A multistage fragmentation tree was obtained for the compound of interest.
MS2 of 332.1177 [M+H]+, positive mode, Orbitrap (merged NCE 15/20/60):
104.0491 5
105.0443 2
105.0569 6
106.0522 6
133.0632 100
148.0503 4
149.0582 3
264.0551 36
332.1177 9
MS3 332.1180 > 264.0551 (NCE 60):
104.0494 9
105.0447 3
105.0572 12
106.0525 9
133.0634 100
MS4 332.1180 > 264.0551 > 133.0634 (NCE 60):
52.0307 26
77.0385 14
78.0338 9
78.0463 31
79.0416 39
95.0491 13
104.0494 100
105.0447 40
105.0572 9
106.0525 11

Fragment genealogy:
C15H18N5O2S+ -(C5H8)-> C10H10N5O2S+ -(C3H3N2O2S)-> C7H7N3+
Identify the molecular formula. C15H17N5O2S. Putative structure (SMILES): O=S(=O)(Nc1cccc2cn[nH]c12)c1ccnn1CC1CCC1.
